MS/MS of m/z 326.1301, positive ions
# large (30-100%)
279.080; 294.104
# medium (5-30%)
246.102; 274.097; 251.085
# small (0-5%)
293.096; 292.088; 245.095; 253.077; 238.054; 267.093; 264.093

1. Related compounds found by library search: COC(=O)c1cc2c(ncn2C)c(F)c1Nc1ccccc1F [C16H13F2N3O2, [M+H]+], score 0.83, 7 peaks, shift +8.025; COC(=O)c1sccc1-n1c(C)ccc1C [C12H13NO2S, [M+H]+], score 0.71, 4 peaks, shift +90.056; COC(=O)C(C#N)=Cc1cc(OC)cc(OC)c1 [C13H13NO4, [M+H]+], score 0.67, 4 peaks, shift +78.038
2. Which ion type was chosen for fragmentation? [M+H]+
3. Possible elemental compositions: C18H16FN3O2 (+0.5 ppm), C10H17F6N3O2 (+1.0 ppm), C15H20ClF4N (+2.4 ppm); 23 CHNOPSFCl formulas within 5 ppm
4. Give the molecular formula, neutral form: C18H16FN3O2
5. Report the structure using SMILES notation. COC(=O)c1cnc2nc(C)ccc2c1Nc1cc(F)ccc1C
6. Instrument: Orbitrap ID-X
7. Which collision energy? NCE 60%
